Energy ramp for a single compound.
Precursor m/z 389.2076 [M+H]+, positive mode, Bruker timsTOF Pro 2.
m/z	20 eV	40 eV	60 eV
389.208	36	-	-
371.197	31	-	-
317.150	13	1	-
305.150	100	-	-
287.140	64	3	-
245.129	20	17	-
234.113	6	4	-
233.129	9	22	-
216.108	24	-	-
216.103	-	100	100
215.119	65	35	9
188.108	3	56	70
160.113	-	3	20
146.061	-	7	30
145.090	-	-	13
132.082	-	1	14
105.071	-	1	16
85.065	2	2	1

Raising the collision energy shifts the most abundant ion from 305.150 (C16H21N2O4+) to 216.103 (C13H14NO2+).
{"formula": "C21H28N2O5", "smiles": "Cc1ccc(N2CCC(C(=O)N(CCC(=O)O)C3CCOCC3)C2=O)cc1C", "name": "3-{1-[1-(3,4-dimethylphenyl)-2-oxopyrrolidin-3-yl]-N-(oxan-4-yl)formamido}propanoic acid"}
